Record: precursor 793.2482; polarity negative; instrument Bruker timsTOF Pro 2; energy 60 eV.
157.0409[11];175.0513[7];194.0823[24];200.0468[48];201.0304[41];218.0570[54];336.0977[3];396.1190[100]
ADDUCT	[2M-H]-
FORMULA	C20H19N3O6
PRECURSOR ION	C40H37N6O12-
NAME	3-[2-(2,4-dioxo-1,2,3,4-tetrahydroquinazolin-3-yl)acetamido]-3-(4-methoxyphenyl)propanoic acid
SMILES	COc1ccc(C(CC(=O)O)NC(=O)Cn2c(=O)[nH]c3ccccc3c2=O)cc1
